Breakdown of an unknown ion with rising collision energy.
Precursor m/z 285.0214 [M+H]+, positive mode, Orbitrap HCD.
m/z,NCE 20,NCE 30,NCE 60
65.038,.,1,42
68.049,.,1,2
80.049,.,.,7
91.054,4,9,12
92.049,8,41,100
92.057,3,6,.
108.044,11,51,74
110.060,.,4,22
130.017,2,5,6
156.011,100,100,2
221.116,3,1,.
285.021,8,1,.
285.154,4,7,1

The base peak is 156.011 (C6H6NO2S+) when the collision energy is low and 92.049 (C6H6N+) when it is high.
Give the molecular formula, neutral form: C10H9ClN4O2S
Proposed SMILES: Nc1ccc(S(=O)(=O)Nc2ccc(Cl)nn2)cc1
Identity: Sulfachloropyridazine
